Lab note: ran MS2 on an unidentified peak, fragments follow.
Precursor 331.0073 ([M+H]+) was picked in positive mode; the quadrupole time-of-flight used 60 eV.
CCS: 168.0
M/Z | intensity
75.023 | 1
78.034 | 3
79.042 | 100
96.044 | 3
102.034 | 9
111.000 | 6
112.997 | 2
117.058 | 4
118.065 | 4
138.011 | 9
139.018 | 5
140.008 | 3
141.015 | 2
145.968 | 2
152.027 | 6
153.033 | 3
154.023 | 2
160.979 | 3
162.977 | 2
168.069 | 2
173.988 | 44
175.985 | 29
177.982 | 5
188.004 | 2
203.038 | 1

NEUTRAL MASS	329.9997
PRECURSOR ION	C13H13Cl2N2O2S+
FRAGMENTS	173.988 C7H6Cl2N+; 138.011 C7H5ClN+; 79.042 C5H5N+
FORMULA	C13H12Cl2N2O2S
RDBE	8
GROUPS	aniline nitrogen; sulfonamide; benzene ring; pyridine; aryl chloride
SMILES	CCN(c1cccc(Cl)c1Cl)S(=O)(=O)c1cccnc1
